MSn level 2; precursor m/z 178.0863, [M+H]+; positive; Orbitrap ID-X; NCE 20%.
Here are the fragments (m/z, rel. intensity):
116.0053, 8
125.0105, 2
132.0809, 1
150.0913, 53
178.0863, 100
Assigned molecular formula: C10H11NO2
Tentative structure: O=C(O)c1ccc2c(n1)CCCC2
